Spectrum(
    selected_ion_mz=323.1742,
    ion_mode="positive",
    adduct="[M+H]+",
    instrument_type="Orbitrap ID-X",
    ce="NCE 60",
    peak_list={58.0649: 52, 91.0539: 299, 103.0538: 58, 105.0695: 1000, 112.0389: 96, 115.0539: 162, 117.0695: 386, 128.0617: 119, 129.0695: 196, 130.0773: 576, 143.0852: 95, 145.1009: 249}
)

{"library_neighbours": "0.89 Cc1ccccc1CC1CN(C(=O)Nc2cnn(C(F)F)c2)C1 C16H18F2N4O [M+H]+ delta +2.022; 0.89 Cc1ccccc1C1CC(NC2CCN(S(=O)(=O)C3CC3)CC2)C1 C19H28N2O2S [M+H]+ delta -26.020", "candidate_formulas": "C12H23F5N2O2 (-3.2 ppm), C20H22N2O2 (-3.7 ppm), C12H24ClFN6O (-4.6 ppm); 15 CHNOPSFCl formulas within 5 ppm", "formula": "C20H22N2O2", "fragments": "145.1009 C11H13+; 130.0773 C10H10+; 129.0695 C10H9+; 128.0617 C10H8+; 117.0695 C9H9+; 115.0539 C9H7+; 105.0695 C8H9+; 91.0539 C7H7+", "smiles": "Cc1ccccc1C1CC(N(C(=O)c2ncccc2O)C2CC2)C1"}
